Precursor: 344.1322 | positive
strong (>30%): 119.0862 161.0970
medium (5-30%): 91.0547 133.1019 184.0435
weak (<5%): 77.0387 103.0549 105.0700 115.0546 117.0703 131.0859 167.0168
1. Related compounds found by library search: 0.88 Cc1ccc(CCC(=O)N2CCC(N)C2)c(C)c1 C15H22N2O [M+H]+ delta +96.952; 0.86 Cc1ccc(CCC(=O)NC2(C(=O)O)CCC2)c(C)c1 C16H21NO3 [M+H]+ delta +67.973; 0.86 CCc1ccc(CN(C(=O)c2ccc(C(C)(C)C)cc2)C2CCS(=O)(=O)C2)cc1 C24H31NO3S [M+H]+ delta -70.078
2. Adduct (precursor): [M+H]+
3. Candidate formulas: C10H23FN5O3PS (+1.7 ppm), C19H21NO3S (+2.1 ppm), C10H21N3O10 (+6.5 ppm); 63 CHNOPSFCl formulas within 10 ppm
4. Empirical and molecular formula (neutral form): C19H21NO3S
5. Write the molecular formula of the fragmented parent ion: C19H22NO3S+
6. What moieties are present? amide, sulfone, benzene ring
7. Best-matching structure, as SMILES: Cc1ccc(CCC(=O)NC2CS(=O)(=O)c3ccccc32)c(C)c1
8. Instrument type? Bruker timsTOF Pro 2
9. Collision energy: 20/40/60 eV combined
10. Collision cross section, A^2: 180.9
